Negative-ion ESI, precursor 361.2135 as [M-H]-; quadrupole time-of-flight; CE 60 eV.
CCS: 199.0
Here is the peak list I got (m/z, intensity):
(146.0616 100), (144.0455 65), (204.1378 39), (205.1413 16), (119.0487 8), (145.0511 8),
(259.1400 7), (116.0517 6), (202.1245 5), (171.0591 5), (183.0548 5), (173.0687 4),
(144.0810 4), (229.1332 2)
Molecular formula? C20H30N2O4. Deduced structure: CCC(C)N(CC(=O)O)C(=O)c1ccc(CN2CC(C)OC(C)C2)cc1. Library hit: 2-[N-(butan-2-yl)-1-{4-[(2,6-dimethylmorpholin-4-yl)methyl]phenyl}formamido]acetic acid.
